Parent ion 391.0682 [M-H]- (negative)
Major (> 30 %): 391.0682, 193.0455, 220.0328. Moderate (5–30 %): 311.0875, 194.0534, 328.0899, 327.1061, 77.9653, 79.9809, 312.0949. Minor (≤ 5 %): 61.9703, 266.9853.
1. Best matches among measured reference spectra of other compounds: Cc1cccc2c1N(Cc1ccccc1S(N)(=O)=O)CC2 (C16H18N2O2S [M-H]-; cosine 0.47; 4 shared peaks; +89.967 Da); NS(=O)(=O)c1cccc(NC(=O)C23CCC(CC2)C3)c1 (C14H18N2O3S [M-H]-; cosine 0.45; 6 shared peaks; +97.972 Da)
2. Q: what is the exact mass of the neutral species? 392.0755
3. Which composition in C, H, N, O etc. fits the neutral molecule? C17H14F2N4O3S
4. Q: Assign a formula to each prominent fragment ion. 311.0875 C17H11F2N3O-, 220.0328 C10H4F2N3O-, 194.0534 C9H6F2N3-
5. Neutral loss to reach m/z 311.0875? H2NO2S
6. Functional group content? amide; sulfonamide; benzene ring; pyrazole; aryl fluoride
7. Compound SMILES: NS(=O)(=O)Cc1ccc(C(=O)Nc2cc(-c3cc(F)cc(F)c3)[nH]n2)cc1
8. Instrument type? Orbitrap ID-X
9. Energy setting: merged NCE 20/45/60
